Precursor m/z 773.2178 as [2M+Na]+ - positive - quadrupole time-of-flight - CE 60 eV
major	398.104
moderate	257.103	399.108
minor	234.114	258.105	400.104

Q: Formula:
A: C19H21NO5S
Q: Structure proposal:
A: O=C(c1ccc(CS(=O)(=O)c2ccccc2)o1)N1CC2CCC(O)C2C1
